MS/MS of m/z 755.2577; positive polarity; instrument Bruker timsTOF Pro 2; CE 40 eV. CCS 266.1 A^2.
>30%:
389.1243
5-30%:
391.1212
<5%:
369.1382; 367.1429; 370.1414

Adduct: [2M+Na]+. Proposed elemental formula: C18H23ClN2O4.
